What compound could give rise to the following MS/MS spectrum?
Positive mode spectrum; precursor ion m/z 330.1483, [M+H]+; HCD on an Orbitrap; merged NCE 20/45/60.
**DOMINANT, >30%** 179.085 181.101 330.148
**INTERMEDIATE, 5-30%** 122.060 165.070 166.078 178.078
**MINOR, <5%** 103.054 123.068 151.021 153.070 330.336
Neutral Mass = 329.1416
Precursor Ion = C22H20NO2+
Fragments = 181.101 C14H13+, 179.085 C14H11+, 166.078 C13H10+
Formula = C22H19NO2
Rdbe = 14
Groups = amide, methoxy, benzene ring
Smiles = COc1ccc(NC(=O)C2(C)c3ccccc3-c3ccccc32)cc1
